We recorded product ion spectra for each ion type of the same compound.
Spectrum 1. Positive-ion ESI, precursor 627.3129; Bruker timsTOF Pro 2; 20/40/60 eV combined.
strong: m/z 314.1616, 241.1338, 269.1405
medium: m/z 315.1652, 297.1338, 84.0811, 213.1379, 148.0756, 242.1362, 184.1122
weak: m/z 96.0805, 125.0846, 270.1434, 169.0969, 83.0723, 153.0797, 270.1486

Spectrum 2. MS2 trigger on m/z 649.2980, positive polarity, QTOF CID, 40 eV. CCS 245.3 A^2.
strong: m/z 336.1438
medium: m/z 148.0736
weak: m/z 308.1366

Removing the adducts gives 313.1528 from 627.3129 as [2M+H]+, 313.1544 from 649.2980 as [2M+Na]+.
Q: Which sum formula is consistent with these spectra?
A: C16H19N5O2
Q: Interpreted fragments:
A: from the [2M+Na]+ precursor, 336.1438 C16H19N5NaO2+; 148.0736 C7H11NNaO+
Q: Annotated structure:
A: c1c(-c2ccccc2)nnn1CC(=O)NC1(C(N)=O)CCCC1
Q: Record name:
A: 1-[2-(4-phenyl-1H-1,2,3-triazol-1-yl)acetamido]cyclopentane-1-carboxamide
